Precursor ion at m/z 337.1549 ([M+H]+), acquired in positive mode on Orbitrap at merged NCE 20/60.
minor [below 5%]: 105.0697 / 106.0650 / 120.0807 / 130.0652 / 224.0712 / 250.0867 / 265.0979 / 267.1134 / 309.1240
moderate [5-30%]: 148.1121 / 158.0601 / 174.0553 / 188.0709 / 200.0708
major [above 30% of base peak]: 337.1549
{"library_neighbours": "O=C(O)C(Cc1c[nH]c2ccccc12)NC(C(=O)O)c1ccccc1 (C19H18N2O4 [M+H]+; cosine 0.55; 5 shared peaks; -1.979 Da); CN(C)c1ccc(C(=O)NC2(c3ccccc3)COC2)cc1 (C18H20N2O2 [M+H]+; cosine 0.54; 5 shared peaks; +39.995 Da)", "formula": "C20H20N2O3", "class": "Schizozygine alkaloids", "np_class": "Alkaloids > Tyrosine alkaloids", "smiles": "O=C1CC23C=CCN4CCC5c6cc7c(cc6N1C5(CC2)C43)OCO7", "name": "Schizozygine", "reported_from": "Schizozygia coffaeoides"}
